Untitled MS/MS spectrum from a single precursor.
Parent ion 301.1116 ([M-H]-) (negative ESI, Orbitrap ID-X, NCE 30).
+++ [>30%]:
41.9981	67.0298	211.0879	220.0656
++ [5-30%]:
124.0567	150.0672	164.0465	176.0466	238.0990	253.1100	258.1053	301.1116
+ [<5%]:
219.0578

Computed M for [M-H]-: 301.1116 + 1.0073 = 302.1189
Within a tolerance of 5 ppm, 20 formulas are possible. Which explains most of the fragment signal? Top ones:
C12H16F2N4O3 -0.6 ppm, 99%
C7H17ClF2N8O +2.3 ppm, 93%
C15H15FN4O2 +3.2 ppm, 100%
No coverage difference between C15H15FN4O2 and C12H16F2N4O3 was observed; formula = C15H15FN4O2 (+3.2 ppm, RDBE 10).
Main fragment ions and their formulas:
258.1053 C14H13FN3O-, loss of isocyanic acid (CHNO)
253.1100 C14H13N4O-, loss of CHFO
238.0990 C14H12N3O-, loss of CH2FNO
220.0656 C11H9FN2O2-, loss of C4H5N2
176.0466 C8H6N3O2-, loss of C7H8FN
150.0672 C7H8N3O-, loss of C8H6FNO
124.0567 C7H7FN-, loss of C8H7N3O2
67.0298 C3H3N2-, loss of C12H11FN2O2
41.9981 CNO-, loss of C14H14FN3O; cyanate
Formula C15H15FN4O2 - structure Cc1ccc(F)c(N2C(=O)NC(C)(Cn3cccn3)C2=O)c1.
